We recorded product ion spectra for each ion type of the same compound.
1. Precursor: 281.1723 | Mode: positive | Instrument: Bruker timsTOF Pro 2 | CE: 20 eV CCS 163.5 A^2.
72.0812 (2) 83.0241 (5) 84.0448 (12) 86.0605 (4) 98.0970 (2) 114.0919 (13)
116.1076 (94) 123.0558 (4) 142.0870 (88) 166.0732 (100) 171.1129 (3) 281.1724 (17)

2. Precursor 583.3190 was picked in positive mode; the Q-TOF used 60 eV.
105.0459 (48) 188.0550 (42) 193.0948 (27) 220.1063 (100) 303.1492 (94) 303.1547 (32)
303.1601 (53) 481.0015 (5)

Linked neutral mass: 280.1650 from 281.1723 as [M+H]+, 280.1649 from 583.3190 as [2M+Na]+
Q: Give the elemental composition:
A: C12H20N6O2
Q: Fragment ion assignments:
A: from the [M+H]+ precursor, 166.0732 C6H8N5O+, 142.0870 C7H12NO2+, 116.1076 C6H14NO+, 114.0919 C6H12NO+, 84.0448 C4H6NO+
Q: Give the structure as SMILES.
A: C1CCN(C(=O)NCc2nnnn2C2CC2)CC(C)O1
